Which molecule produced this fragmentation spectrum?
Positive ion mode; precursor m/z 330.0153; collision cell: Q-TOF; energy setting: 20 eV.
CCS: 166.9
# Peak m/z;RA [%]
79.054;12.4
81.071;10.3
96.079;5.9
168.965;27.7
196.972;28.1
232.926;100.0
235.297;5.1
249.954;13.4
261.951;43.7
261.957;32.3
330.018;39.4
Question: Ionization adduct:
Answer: [M+H-H2O]+
Question: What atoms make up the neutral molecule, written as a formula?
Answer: C13H18BrNO3S
Question: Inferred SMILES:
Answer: Cc1ccc(Br)c(S(=O)(=O)NCC2CCCC2O)c1
